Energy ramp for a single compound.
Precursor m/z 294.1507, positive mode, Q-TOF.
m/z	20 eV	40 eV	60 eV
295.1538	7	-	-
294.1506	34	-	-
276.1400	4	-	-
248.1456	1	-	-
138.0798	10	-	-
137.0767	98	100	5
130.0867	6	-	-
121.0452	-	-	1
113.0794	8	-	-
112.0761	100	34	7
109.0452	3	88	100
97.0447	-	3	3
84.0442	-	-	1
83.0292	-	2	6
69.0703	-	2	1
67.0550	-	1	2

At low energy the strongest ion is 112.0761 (C6H10NO+), but at high energy 109.0452 (C7H6F+) outgrows it.
Question: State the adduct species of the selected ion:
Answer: [M+H]+
Question: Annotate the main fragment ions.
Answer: 137.0767 C9H10F+; 112.0761 C6H10NO+; 109.0452 C7H6F+
Question: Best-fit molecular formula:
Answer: C16H20FNO3
Question: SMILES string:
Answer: CC(C)(C(=O)NC1CCC(C(=O)O)C1)c1cccc(F)c1
